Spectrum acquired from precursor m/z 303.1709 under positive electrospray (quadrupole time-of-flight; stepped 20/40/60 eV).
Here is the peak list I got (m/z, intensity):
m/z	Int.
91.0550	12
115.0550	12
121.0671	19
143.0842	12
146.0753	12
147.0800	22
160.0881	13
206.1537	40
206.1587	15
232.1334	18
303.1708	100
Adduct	[M+H-NH3]+
Formula	C17H25N3O3
Smiles	N(CCC(=O)N1CCC(Cc2cccc(OC)c2)CC1)C(N)=O
